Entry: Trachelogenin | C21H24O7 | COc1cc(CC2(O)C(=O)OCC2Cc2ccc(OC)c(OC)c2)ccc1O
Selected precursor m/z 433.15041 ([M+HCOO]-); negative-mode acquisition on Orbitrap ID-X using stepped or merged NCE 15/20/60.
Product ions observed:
TALL, >30%: 99.00812 [C4H3O3-],387.14481 [C21H23O7-] | MEDIUM, 5-30%: 44.99768 [CHO2-],121.02879 [C7H5O2-],122.03664 [C7H6O2-],136.05220 [C8H8O2-],193.08605 [C11H13O3-] | SHORT, <5%: 55.01836 [C3H3O-],71.01321 [C3H3O2-],163.03947 [C9H7O3-],329.13953
